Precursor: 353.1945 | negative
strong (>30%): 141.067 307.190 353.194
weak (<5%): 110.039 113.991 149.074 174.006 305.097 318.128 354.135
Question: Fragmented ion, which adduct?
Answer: [M+HCOO]-
Question: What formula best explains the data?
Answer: C14H24N6O2
Question: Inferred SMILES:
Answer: C(CCC)(NC(N)=O)C(=O)N1CCC(Cn2cncn2)CC1
Question: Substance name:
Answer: [(2R)-1-oxo-1-{4-[(1H-1,2,4-triazol-1-yl)methyl]piperidin-1-yl}pentan-2-yl]urea
Question: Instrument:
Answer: Bruker timsTOF Pro 2
Question: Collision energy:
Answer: stepped 20/40/60 eV
Question: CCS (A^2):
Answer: 180.5
